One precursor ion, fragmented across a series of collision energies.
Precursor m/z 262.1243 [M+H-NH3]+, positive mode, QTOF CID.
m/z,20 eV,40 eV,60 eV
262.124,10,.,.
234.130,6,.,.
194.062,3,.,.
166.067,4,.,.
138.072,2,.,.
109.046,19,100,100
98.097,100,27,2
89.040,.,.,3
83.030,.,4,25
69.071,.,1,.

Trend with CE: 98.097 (C6H12N+) dominant early, 109.046 (C7H6F+) dominant late.
Fragments	109.046 C7H6F+, 98.097 C6H12N+
Formula	C15H19FN2O2
Smiles	C1(N(CC(N)=O)C(=O)Cc2ccc(F)cc2)CCCC1
